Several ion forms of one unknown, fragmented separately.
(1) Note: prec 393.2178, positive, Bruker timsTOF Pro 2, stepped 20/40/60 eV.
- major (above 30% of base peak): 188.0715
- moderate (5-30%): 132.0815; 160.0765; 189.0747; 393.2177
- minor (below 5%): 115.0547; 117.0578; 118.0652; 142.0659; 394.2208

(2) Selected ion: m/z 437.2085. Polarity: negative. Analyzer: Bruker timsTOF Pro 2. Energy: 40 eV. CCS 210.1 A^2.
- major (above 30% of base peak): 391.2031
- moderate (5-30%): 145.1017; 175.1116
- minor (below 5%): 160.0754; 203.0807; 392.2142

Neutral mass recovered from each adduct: 392.2105 from 393.2178 as [M+H]+, 392.2103 from 437.2085 as [M+HCOO]-.
{"formula": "C24H28N2O3", "fragments": "from the [M+H]+ precursor, 188.0715 C11H10NO2+; 160.0765 C10H10NO+; 132.0815 C9H10N+; 117.0578 C8H7N+", "smiles": "Cc1ccccc1C1(CNC(=O)c2ccc3c(c2)CCC(=O)N3C)CCOCC1"}
